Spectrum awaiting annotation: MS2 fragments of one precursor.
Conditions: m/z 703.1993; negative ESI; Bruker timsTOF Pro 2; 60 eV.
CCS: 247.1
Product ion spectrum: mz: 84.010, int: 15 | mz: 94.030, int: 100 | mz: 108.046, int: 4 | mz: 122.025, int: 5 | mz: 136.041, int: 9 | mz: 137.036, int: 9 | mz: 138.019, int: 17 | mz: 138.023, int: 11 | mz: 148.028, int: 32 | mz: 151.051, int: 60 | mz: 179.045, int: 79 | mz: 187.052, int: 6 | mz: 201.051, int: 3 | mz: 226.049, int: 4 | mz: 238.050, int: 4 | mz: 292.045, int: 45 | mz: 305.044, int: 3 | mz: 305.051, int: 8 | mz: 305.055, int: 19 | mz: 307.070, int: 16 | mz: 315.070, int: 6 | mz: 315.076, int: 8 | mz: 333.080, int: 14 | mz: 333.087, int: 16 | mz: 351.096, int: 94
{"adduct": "[2M-H]-", "formula": "C17H15F3N2O3", "smiles": "O=C(c1cccc(=O)[nH]1)N1CC(O)CC1c1cccc(C(F)(F)F)c1"}
